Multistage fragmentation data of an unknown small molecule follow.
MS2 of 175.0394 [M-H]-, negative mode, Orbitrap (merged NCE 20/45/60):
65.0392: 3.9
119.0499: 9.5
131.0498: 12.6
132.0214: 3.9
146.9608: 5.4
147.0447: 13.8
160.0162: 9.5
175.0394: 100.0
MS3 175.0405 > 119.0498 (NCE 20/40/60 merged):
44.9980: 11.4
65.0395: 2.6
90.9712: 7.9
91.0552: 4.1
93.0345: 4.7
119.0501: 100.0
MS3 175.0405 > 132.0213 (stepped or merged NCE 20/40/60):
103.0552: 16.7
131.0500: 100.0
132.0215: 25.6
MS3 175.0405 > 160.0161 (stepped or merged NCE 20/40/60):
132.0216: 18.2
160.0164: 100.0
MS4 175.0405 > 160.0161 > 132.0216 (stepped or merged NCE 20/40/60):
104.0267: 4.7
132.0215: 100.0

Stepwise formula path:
C10H7O3- -(C2O2)-> C8H7O-
C10H7O3- -(C2H3O)-> C8H4O2-
C10H7O3- -(CH3)-> C9H4O3- -(CO)-> C8H4O2-
Formula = C10H8O3
Class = Phenylpropanoids and polyketides > Coumarins and derivatives > Hydroxycoumarins
Smiles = Cc1cc(=O)oc2ccc(O)cc12
Name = 6-Hydroxy-4-methylcoumarin
